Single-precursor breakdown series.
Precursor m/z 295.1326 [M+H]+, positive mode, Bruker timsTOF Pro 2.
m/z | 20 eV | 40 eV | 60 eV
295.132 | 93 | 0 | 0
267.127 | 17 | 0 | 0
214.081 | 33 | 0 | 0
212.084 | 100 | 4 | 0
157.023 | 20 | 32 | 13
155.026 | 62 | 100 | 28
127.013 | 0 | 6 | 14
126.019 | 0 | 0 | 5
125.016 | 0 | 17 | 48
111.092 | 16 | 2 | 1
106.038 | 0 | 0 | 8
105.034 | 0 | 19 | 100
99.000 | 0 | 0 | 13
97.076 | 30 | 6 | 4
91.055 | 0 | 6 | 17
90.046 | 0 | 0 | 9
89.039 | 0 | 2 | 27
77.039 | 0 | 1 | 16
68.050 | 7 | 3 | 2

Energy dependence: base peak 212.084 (C11H15ClNO+) at low CE -> 105.034 (C7H5O+) at high CE.
- Formula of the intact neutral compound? C14H19ClN4O
- Can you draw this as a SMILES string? c1(CN(CC)Cc2cccc(OC)c2Cl)cn(C)nn1
